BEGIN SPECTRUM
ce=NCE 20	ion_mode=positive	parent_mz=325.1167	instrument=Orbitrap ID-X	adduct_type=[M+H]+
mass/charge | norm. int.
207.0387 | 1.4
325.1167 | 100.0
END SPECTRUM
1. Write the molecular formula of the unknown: C19H17FN2S
2. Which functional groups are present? benzene ring; pyrrolidine; thiazole; aryl fluoride
3. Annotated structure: Fc1ccc(-c2csc(N3CCC(c4ccccc4)C3)n2)cc1
4. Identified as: 4-(4-fluorophenyl)-2-(3-phenylpyrrolidin-1-yl)-1,3-thiazole
